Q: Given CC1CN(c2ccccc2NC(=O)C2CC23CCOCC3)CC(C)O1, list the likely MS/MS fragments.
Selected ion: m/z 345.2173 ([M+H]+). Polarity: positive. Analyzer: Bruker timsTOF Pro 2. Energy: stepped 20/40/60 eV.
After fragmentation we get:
strong (>30%): 345.218 [C20H29N2O3+] 91.055 [C7H7+]
medium (5-30%): 77.040 [C6H5+] 93.070 [C7H9+] 207.150 [C12H19N2O+] 139.076 [C8H11O2+]
weak (<5%): 149.108 [C9H13N2+]
